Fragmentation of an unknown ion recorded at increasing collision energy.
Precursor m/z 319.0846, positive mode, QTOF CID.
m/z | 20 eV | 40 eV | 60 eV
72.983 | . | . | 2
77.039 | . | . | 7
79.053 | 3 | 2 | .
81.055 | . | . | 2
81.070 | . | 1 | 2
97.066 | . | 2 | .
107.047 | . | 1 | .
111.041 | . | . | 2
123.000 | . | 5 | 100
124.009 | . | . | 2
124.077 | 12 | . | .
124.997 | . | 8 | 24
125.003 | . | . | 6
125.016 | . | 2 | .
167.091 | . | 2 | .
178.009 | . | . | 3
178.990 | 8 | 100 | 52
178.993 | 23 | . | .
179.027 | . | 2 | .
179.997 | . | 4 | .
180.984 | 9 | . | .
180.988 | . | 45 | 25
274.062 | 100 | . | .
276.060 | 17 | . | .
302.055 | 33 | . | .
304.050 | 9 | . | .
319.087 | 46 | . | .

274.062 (C15H13ClNO2+) rules the low-energy spectrum, and 123.000 (C7H4Cl+) rules the high-energy one.
{"adduct": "[M+H-H2O]+", "formula": "C16H17ClN2O4", "smiles": "NC(=O)CC1(O)CCCN(C(=O)c2cc3cc(Cl)ccc3o2)C1", "name": "2-[1-(5-chloro-1-benzofuran-2-carbonyl)-3-hydroxypiperidin-3-yl]acetamide"}
